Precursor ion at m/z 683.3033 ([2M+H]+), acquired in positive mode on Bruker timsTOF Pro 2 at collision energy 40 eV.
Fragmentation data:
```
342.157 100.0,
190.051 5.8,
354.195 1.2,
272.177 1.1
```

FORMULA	C17H19N5O3
FRAGMENTS	342.157 C17H20N5O3+; 190.051 C10H8NO3+
GROUPS	amide, lactam, benzene ring
SMILES	Cc1nnc(CNC(=O)c2ccc3c(c2)N(C)C(=O)CO3)n1C1CC1
